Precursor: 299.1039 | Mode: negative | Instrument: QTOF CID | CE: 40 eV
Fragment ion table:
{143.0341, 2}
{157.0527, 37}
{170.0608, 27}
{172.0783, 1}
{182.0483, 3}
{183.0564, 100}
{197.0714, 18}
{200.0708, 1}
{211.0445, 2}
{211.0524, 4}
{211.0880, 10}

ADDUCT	[M-H]-
NEUTRAL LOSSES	C4H8O2 (C4H8O2) to 211.0524
FORMULA	C16H16N2O4
NAME	2-[N-cyclopropyl-1-(6-methoxyquinolin-2-yl)formamido]acetic acid
SMILES	COc1ccc2nc(C(=O)N(CC(=O)O)C3CC3)ccc2c1
